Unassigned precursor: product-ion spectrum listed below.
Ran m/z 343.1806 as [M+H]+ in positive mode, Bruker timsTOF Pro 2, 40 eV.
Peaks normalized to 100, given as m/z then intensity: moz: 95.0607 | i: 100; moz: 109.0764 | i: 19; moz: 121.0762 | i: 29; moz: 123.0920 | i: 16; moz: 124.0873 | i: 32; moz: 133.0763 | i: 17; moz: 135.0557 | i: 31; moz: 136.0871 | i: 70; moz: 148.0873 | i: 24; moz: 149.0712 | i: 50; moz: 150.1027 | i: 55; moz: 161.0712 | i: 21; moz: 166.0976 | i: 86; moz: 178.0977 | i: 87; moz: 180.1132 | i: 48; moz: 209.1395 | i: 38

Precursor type [M+H]+; M(neutral) = 343.1806 - 1.0073 = 342.1733 Da.
Of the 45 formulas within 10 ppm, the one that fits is C15H26N4O3S (+2.2 ppm, RDBE 5).
Explained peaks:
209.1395 C10H17N4O+, loss of C5H10O2S
180.1132 C9H14N3O+, loss of C6H13NO2S
178.0977 C9H12N3O+, loss of C6H15NO2S
166.0976 C8H12N3O+, loss of C7H15NO2S
150.1027 C8H12N3+, loss of C7H15NO3S
149.0712 C8H9N2O+, loss of C7H18N2O2S
136.0871 C7H10N3+, loss of C8H17NO3S
124.0873 C6H10N3+, loss of C9H17NO3S
95.0607 C5H7N2+, loss of C10H20N2O3S
Fragments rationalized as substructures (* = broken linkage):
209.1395 *N1CC(C(=O)NC)C(c2cnn(C)c2)C1
166.0976 *C(C(=O)NC)C(*)c1cnn(C)c1
150.1027 *C1CN(*)CC1c1cnn(C)c1
95.0607 *C(*)c1cnn(C)c1
Correct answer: Cn1cc(C2CN(S(=O)(=O)CC(C)(C)C)CC2C(=O)NC)cn1 with formula C15H26N4O3S
